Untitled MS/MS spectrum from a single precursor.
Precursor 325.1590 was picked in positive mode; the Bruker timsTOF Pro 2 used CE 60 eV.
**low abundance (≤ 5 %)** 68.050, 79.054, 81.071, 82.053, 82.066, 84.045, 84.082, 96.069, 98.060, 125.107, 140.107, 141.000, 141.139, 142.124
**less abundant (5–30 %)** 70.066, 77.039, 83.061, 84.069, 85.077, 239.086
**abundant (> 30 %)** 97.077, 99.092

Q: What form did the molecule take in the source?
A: [M+H]+
Q: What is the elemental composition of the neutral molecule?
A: C16H24N2O3S
Q: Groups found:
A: tertiary amine; sulfonamide; benzene ring; piperazine
Q: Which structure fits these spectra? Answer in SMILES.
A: O=S(=O)(c1ccccc1)N1CCN(CCC2CCCO2)CC1
Q: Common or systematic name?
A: 1-(benzenesulfonyl)-4-[2-(oxolan-2-yl)ethyl]piperazine
